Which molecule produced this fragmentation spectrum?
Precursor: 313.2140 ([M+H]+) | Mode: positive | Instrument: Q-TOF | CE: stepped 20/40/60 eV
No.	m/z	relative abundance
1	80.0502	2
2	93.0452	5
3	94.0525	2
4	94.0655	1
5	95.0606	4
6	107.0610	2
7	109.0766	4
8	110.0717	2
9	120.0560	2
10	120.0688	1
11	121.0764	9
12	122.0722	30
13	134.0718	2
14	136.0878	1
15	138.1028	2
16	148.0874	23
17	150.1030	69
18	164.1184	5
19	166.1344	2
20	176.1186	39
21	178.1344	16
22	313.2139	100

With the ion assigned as [M+H]+, the free molecule has mass 313.2140 - 1.0073 = 312.2067.
10 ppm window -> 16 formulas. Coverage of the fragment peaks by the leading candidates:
C17H24N6 +1.5 ppm, 85%
C14H25FN6O -2.1 ppm, 85%
C14H28N6S -9.3 ppm, 85%
Parsimony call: C17H24N6 (+1.5 ppm, RDBE 9) beats C14H28N6S, which covers the fragments equally but needs more heteroatom kinds.
Candidate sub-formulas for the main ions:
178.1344 C10H16N3+, loss of C7H9N3
176.1186 C10H14N3+, loss of C7H11N3
164.1184 C9H14N3+, loss of C8H11N3
150.1030 C8H12N3+, loss of C9H13N3
148.0874 C8H10N3+, loss of C9H15N3
122.0722 C6H8N3+, loss of C11H17N3
121.0764 C7H9N2+, loss of C10H16N4
95.0606 C5H7N2+, loss of C12H18N4
93.0452 C5H5N2+, loss of C12H20N4
Result: 1-(2-ethyl-6-methylpyrimidin-4-yl)-4-(6-methylpyridazin-3-yl)-1,4-diazepane | C17H24N6 | CCc1nc(C)cc(N2CCCN(c3ccc(C)nn3)CC2)n1
Closely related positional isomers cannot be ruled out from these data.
